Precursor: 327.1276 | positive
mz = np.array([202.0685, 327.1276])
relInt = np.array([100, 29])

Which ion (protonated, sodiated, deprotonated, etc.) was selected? [M+H]+. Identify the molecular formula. C17H18N4OS. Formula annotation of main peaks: 202.0685 C12H12NS+. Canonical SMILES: Cc1sc(CCNC(=O)c2ccnn2C)nc1-c1ccccc1. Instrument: Orbitrap ID-X. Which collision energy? NCE 20.
